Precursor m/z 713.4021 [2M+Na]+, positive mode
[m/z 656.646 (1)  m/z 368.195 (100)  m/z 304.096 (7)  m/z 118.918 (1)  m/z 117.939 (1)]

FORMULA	C19H27N3O3
GROUPS	amide; methoxy; tertiary amine; benzene ring; piperazine; furan
SMILES	COCc1c(C(=O)NC(C)CN2CCN(C)CC2)oc2ccccc12
INSTRUMENT	Bruker timsTOF Pro 2
COLLISION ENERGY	40 eV
CCS	268.2
